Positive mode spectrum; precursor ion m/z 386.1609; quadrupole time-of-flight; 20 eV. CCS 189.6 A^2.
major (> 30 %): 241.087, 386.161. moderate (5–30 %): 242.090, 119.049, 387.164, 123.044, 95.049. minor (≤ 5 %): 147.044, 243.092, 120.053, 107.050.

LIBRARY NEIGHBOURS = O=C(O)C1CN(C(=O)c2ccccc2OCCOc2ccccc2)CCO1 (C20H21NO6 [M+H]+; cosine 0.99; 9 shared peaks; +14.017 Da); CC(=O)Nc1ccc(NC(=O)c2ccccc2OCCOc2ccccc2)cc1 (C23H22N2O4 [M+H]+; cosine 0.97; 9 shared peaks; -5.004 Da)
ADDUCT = [M+H]+
NEUTRAL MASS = 385.1525
CANDIDATE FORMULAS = C16H26F3NO4S (+0.4 ppm), C12H25F2N7OS2 (+1.6 ppm), C21H23NO6 (+2.8 ppm), C10H25ClN9O3P (+7.7 ppm); 87 CHNOPSFCl formulas within 10 ppm
FORMULA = C21H23NO6
PRECURSOR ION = C21H24NO6+
FRAGMENTS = 241.087 C15H13O3+; 123.044 C7H7O2+; 119.049 C8H7O+; 95.049 C6H7O+
SMILES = C(=O)(O)CC1CN(C(=O)c2ccccc2OCCOc2ccccc2)CCO1
